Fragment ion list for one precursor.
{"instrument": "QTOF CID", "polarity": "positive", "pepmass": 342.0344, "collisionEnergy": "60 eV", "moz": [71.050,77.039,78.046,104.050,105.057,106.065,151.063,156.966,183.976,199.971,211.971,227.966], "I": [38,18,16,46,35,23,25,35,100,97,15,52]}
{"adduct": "[M+H]+", "neutral_mass": "341.0263", "precursor_ion": "C14H17BrNO4+", "fragments": "227.966 C8H7BrNO2+, 199.971 C7H7BrNO+, 183.976 C7H7BrN+, 104.050 C7H6N+, 71.050 C4H7O+", "diagnostic_ions": "77.039 = phenyl", "formula": "C14H16BrNO4", "rdbe": "7", "groups": "carboxylic acid, amide, benzene ring, aryl bromide", "smiles": "Cc1cc(Br)c(C(=O)O)cc1NC(=O)CC1CCCO1"}
